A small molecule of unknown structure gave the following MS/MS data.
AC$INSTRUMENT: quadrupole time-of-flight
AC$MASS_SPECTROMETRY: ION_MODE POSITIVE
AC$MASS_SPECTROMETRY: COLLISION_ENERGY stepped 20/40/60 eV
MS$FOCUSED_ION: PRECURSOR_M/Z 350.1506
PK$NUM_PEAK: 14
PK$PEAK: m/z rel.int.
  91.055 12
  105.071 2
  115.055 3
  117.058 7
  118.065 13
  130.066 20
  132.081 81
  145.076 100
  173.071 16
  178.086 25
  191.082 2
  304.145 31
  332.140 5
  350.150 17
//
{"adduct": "[M+H]+", "formula": "C20H19N3O3", "smiles": "Cn1nc(CC(=O)N2Cc3ccccc3CC2C(=O)O)c2ccccc21", "name": "2-[2-(1-methyl-1H-indazol-3-yl)acetyl]-1,2,3,4-tetrahydroisoquinoline-3-carboxylic acid"}
